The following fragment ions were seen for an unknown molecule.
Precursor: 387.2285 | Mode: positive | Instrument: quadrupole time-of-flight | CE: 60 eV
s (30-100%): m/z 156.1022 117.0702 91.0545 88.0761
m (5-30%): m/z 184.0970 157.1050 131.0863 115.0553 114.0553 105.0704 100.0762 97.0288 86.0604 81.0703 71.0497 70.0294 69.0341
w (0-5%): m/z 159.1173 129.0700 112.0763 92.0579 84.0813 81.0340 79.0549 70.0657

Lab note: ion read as [M+H]+, so M = 387.2285 - 1.0073 = 386.2212 Da.
Entry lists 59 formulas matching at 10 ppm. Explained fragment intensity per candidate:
C15H30N8O2S -0.1 ppm, 100%
C19H31FN2O5 -1.2 ppm, 97%
C22H30N2O4 +1.7 ppm, 98%
C16H31N6O3P +4.4 ppm, 98%
C15H27FN8O3 +5.7 ppm, 98%
Parsimony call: C22H30N2O4 (+1.7 ppm, RDBE 9) beats C15H30N8O2S, which covers the fragments equally but needs more heteroatom kinds.
Product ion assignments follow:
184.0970 C9H14NO3+, loss of C13H17NO
156.1022 C8H14NO2+, loss of C14H17NO2
117.0702 C9H9+, loss of C13H22N2O4
114.0553 C5H8NO2+, loss of C17H23NO2
105.0704 C8H9+, loss of C14H22N2O4
97.0288 C5H5O2+, loss of C17H26N2O2
91.0545 C7H7+, loss of C15H24N2O4; benzyl/tropylium
88.0761 C4H10NO+, loss of C18H21NO3
69.0341 C4H5O+, loss of C18H26N2O3
The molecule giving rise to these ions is CC1(Cc2ccccc2)CCCN1C(=O)C1CCC(C(=O)N2CCOCC2)O1 (C22H30N2O4).
